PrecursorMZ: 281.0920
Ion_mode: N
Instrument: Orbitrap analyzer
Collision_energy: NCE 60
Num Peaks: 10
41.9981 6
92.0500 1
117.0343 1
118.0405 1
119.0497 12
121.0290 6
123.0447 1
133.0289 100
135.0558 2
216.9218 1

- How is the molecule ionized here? [M-H]-
- Which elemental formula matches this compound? C16H14N2O3
- Write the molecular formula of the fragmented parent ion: C16H13N2O3-
- Product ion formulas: 133.0289 C8H5O2-; 119.0497 C8H7O-; 41.9981 CNO-
- Canonical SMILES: NC(=O)c1cccc(NC(=O)C2COc3ccccc32)c1
